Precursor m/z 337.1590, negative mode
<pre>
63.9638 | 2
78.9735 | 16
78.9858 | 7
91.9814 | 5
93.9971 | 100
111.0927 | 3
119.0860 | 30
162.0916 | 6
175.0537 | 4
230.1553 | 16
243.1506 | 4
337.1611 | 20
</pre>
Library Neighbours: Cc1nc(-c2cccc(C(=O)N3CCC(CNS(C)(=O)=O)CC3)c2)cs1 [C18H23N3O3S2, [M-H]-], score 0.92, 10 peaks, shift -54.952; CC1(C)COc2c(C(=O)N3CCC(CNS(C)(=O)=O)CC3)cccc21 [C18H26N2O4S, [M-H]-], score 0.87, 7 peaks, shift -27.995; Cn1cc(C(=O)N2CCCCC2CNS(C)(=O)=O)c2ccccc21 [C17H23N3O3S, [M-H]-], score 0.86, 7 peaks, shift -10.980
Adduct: [M-H]-
Formula: C17H26N2O3S
Fragments: 230.1553 C15H20NO-, 119.0860 C9H11-, 93.9971 CH4NO2S-, 78.9858 CH3O2S-, 78.9735 HNO2S-
Smiles: C(=O)(c1c(C)cc(C)cc1C)N1CCC(CNS(C)(=O)=O)CC1
Instrument: Bruker timsTOF Pro 2
Collision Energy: 40 eV
Ccs: 190.6
